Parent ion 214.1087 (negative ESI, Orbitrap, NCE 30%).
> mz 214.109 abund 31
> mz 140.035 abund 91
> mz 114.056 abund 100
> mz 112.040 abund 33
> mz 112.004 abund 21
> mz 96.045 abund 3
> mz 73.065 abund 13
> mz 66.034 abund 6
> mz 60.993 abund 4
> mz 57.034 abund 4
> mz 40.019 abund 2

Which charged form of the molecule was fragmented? [M-H]-
Neutral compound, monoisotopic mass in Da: 215.1158
Determine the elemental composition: C10H17NO4
Annotate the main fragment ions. 140.035 C6H6NO3-; 114.056 C5H8NO2-; 112.040 C5H6NO2-
Canonical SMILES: N1(C(=O)OC(C)(C)C)CCCC1C(=O)O
Name: N-Boc-D-proline
